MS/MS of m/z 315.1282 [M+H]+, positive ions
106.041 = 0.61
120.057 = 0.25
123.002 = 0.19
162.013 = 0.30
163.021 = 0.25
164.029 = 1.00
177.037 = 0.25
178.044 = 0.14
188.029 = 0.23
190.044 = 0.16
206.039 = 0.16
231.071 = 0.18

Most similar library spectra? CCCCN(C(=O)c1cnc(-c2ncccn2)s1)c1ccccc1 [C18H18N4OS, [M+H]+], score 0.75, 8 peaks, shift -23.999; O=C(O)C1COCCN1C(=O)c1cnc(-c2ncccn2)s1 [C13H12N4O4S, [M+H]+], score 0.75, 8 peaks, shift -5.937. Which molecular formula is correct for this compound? C16H18N4OS. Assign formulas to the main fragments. 231.071 C11H11N4S+; 164.029 C7H6N3S+; 162.013 C7H4N3S+. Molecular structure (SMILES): O=C(c1cnc(-c2ncccn2)s1)N(C1CCC1)C1CCC1. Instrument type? Bruker timsTOF Pro 2. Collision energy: 60 eV. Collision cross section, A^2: 175.4.
